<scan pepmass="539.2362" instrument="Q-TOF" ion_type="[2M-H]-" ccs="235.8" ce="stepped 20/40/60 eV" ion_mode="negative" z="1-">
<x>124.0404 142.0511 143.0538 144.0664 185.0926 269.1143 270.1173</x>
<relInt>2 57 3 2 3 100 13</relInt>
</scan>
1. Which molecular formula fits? C12H18N2O5
2. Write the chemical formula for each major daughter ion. 269.1143 C12H17N2O5-; 185.0926 C8H13N2O3-; 142.0511 C6H8NO3-
3. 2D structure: CN1CC(C(=O)N2CCOC(CC(=O)O)C2)CC1=O
